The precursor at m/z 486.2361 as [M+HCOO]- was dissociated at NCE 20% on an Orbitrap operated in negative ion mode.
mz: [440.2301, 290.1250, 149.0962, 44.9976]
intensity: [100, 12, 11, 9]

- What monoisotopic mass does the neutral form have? 441.2376
- Molecular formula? C23H31N5O4
- What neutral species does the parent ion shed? CH2O2 (formic acid from the adduct) to 440.2301
- Elucidated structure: N1(c2nc3c(c(=O)[nH]c(=O)n3C)n2CC(O)COc2cc(C)ccc2C(C)C)CCCC1
